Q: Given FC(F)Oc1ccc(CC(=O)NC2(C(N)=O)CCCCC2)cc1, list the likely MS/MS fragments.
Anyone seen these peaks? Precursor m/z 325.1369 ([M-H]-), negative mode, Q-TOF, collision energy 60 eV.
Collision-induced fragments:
Dominant, above 30% of base peak: 132.0224,141.1034
Intermediate, 5-30%: 115.0192,124.0764,132.0262
Minor, below 5%: 106.0408,106.0433,145.0695,167.0789,167.0814,167.0877,183.0214
Collision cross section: 175.6
